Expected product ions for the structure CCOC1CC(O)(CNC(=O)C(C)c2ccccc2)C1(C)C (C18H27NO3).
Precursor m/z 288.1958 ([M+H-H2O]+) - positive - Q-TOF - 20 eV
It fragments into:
110.097	999	C7H12N+
105.071	386	C8H9+
156.139	332	C9H18NO+
111.081	325	C7H11O+
150.092	278	C9H12NO+
139.112	259	C9H15O+
134.097	156	C9H12N+
288.196	124	C18H26NO2+
93.070	116	C7H9+
242.154	99	C16H20NO+
68.050	71	C4H6N+
95.086	57	C7H11+
Collision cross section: 167.7
